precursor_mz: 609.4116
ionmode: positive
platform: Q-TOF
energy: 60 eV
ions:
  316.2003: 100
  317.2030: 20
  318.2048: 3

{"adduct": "[2M+Na]+", "neutral_mass": "293.2103", "formula": "C16H27N3O2", "fragments": "316.2003 C16H27N3NaO2+", "rdbe": "5"}
